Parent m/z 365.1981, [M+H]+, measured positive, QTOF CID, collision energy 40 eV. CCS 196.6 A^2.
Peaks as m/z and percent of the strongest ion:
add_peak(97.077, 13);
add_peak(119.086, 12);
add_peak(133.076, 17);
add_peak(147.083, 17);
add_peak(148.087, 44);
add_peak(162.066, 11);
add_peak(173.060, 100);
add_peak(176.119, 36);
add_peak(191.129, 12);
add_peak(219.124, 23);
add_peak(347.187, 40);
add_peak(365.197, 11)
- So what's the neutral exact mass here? 364.1899
- Precursor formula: C21H25N4O2+
- Which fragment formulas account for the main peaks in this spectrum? 347.187 C21H23N4O+, 219.124 C11H15N4O+, 176.119 C10H14N3+, 173.060 C11H9O2+, 148.087 C8H10N3+
- Fragment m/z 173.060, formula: C11H9O2+
- What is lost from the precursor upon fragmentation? H2O (water) to 347.187
- Molecular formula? C21H24N4O2
- Hydrogen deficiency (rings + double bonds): 12
- Annotated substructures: amide; tertiary amine; benzene ring; pyridine; piperazine; furan
- Any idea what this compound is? 3,7-dimethyl-N-[5-(4-methylpiperazin-1-yl)pyridin-2-yl]-1-benzofuran-2-carboxamide
- Suggested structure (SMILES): Cc1c(C(=O)Nc2ccc(N3CCN(C)CC3)cn2)oc2c(C)cccc12
